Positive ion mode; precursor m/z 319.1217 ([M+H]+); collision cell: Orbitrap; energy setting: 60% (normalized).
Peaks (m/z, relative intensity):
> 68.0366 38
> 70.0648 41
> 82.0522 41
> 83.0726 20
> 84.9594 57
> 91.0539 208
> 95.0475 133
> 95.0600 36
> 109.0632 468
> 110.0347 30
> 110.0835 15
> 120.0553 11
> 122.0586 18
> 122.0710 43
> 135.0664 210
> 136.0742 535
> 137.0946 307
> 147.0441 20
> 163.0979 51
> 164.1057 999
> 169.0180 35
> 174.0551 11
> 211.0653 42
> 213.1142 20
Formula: C15H18N4O2S
Smiles: O=S(=O)(Cc1ccccc1)Nc1cnc(N2CCCC2)nc1
